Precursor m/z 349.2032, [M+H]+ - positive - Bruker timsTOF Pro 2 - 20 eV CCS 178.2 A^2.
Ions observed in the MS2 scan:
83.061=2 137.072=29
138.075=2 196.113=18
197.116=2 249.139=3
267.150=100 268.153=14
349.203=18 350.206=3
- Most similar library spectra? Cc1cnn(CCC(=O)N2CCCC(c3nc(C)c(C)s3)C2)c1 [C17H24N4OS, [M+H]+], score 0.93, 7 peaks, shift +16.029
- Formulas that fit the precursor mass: C10H27ClF2N8O (-1.5 ppm), C21H24N4O (+2.6 ppm), C17H29FO6 (+3.2 ppm), C21H32S2 (+4.0 ppm), C19H34Cl2O (-7.9 ppm); 32 CHNOPSFCl formulas within 10 ppm
- Elemental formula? C21H24N4O
- Assign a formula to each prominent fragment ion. 267.150 C17H19N2O+, 196.113 C14H14N+, 137.072 C7H9N2O+
- Connectivity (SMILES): Cc1ccc(CC(NC(=O)CCn2cc(C)cn2)c2ccccn2)cc1
